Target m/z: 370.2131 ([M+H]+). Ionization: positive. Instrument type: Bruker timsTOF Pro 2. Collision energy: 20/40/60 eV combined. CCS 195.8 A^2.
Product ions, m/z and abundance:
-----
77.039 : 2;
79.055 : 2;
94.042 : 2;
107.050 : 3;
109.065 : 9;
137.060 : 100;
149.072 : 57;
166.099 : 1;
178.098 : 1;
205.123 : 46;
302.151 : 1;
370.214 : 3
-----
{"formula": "C21H27N3O3", "smiles": "COc1ccc(CNC(=O)c2cnn3c2CCCC3)c(OC2CCCC2)c1"}
